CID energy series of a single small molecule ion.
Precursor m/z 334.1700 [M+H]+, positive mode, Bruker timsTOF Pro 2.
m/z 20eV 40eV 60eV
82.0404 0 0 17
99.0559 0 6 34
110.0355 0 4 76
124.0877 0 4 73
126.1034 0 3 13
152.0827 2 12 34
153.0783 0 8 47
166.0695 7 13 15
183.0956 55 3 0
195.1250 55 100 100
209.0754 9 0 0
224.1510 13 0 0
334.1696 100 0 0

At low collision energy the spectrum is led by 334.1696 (C16H24N5OS+); at high energy, 195.1250 (C9H15N4O+) takes over.
Fragmentation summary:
224.1510 C10H18N5O+, 195.1250 C9H15N4O+, 183.0956 C9H15N2S+, 166.0695 C9H12NS+, 153.0783 C6H9N4O+, 152.0827 C7H10N3O+, 126.1034 C6H12N3+, 124.0877 C6H10N3+
Elemental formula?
C16H23N5OS
Inferred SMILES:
CCCn1cc(NC(=O)NCCN2CCc3sccc3C2)cn1
